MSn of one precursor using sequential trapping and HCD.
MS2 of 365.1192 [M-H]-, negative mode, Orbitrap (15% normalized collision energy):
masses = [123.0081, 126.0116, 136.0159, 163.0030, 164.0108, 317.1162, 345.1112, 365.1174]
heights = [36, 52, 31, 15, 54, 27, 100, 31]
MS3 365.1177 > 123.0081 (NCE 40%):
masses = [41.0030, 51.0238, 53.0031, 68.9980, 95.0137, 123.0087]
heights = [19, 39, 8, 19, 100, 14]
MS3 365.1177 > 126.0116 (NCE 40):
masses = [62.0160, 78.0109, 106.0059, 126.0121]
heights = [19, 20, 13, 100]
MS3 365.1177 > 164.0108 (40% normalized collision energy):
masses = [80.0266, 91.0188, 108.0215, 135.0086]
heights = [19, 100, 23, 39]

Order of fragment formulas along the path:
C22H18FO4- -(C14H14F)-> C8H4O4-
Formula: C22H19FO4
Smiles: Cc1ccccc1-c1cccc(COc2ccc(OCC(=O)O)c(F)c2)c1
